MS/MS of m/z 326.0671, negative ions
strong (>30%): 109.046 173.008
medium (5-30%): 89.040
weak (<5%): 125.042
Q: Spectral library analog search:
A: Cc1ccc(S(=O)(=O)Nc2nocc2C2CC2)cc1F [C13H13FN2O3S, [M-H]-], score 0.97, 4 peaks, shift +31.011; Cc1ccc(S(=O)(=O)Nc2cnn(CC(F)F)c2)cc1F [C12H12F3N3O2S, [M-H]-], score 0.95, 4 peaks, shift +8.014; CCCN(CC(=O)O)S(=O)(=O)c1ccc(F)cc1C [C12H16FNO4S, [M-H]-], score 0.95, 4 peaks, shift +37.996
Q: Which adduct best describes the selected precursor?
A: [M-H]-
Q: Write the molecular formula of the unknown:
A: C15H15F2NO3S
Q: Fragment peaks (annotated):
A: 173.008 C7H6FO2S-; 109.046 C7H6F-; 89.040 C7H5-
Q: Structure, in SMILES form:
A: Cc1c(F)cccc1S(=O)(=O)NC(CO)c1ccccc1F
Q: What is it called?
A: 3-fluoro-N-[1-(2-fluorophenyl)-2-hydroxyethyl]-2-methylbenzene-1-sulfonamide
Q: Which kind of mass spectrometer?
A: Bruker timsTOF Pro 2
Q: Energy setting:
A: 40 eV
Q: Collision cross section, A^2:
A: 165.0
